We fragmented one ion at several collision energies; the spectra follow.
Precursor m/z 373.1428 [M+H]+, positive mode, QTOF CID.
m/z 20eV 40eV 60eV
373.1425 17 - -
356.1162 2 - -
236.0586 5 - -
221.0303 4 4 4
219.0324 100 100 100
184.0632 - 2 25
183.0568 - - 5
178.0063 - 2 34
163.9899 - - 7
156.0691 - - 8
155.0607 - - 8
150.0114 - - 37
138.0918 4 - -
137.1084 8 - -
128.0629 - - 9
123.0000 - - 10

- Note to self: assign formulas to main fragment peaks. 219.0324 C11H8ClN2O+
- Which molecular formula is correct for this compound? C19H21ClN4O2
- Proposed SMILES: Cn1cc(C(=O)NC2CCC(=O)NC2C2CC2)c(-c2ccccc2Cl)n1
